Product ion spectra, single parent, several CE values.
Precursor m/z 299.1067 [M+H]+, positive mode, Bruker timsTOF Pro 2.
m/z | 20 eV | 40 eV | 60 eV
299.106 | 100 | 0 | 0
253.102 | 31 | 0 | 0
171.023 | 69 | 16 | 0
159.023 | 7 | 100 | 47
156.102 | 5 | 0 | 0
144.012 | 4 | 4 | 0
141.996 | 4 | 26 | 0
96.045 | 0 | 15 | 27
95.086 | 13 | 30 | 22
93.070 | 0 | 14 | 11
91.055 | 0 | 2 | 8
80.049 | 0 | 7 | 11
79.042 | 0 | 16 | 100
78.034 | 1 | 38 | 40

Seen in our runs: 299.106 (C13H19N2O4S+) tops the low-energy scan, 79.042 (C5H5N+) tops the high-energy scan.
fragments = 253.102 C12H17N2O2S+, 171.023 C6H7N2O2S+, 141.996 C5H4NO2S+, 95.086 C7H11+, 93.070 C7H9+, 80.049 C5H6N+, 79.042 C5H5N+, 78.034 C5H4N+
formula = C13H18N2O4S
smiles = O=C(O)C1CCC(CNS(=O)(=O)c2cccnc2)CC1
